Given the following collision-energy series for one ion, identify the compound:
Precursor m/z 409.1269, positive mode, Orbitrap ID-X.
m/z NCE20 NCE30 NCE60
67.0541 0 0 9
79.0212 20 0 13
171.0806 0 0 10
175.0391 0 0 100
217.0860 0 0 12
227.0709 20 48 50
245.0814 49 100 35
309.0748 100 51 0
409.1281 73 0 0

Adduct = [M+Na]+
Formula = C21H22O7
Class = Coumarins and derivatives / Pyranocoumarins
Smiles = O=C(C)OC1C(OC(=O)C(C)=CC)c2c(ccc3ccc(=O)oc23)OC1(C)C
Name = Pteryxin
Main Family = Apiaceae
